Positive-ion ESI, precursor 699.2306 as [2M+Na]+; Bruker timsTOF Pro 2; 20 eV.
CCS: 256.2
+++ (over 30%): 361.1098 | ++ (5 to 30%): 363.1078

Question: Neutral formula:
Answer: C18H18N4OS
Question: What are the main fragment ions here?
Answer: 361.1098 C18H18N4NaOS+
Question: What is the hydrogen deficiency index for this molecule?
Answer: 12
